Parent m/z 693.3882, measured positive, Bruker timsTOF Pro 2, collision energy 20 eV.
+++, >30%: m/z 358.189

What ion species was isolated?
[2M+Na]+
Formula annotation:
C21H25N3O
